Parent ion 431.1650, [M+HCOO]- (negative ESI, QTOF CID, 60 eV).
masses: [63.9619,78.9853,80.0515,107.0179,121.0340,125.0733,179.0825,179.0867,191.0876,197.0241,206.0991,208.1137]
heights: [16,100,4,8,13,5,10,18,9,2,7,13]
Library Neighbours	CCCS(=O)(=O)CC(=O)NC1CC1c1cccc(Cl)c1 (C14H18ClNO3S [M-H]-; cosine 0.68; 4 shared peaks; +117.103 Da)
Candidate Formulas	C21H26N2O3S (+1.0 ppm), C22H19FN6 (+3.3 ppm), C13H22F4N6O3 (-5.6 ppm); 99 CHNOPSFCl formulas within 10 ppm
Formula	C21H26N2O3S
Fragments	179.0867 C14H11-, 78.9853 CH3O2S-, 63.9619 O2S-
Smiles	CC(C)S(=O)(=O)CCNC(=O)N1Cc2ccccc2C(c2ccccc2)C1
